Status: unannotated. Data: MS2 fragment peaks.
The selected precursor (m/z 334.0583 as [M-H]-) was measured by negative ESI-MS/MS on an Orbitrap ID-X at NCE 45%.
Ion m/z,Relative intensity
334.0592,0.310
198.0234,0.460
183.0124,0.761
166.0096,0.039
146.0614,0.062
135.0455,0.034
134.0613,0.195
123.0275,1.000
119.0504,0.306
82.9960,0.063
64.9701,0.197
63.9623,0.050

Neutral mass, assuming [M-H]-: 334.0583 + 1.0073 = 335.0656 Da.
Note: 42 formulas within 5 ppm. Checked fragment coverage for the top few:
C13H18FNO4S2 -1.6 ppm, 100%
C16H17NO3S2 +1.8 ppm, 100%
C11H12F3N5O2S -2.4 ppm, 100%
Tied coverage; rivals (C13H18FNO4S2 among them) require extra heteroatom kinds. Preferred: C16H17NO3S2, +1.8 ppm, RDBE 9.
Taking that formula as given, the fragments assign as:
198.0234 C8H8NO3S-, loss of C8H8S
183.0124 C8H7O3S-, loss of C8H9NS
166.0096 C8H6O2S-, loss of C8H10NOS
123.0275 C7H7S-, loss of C9H9NO3S
119.0504 C8H7O-, loss of C8H9NO2S2
82.9960 C4H3S-, loss of C12H13NO3S
64.9701 HO2S-, loss of C16H15NOS
63.9623 O2S-, loss of C16H16NOS
Bond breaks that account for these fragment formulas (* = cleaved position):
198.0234 *NS(=O)(=O)c1cccc(C(C)=O)c1
183.0124 *S(=O)(=O)c1cccc(C(C)=O)c1
123.0275 *C1(c2cccs2)CC1
119.0504 *c1cccc(C(C)=O)c1
Correct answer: N(CC1(c2cccs2)CC1)S(=O)(=O)c1cccc(C(C)=O)c1 with formula C16H17NO3S2
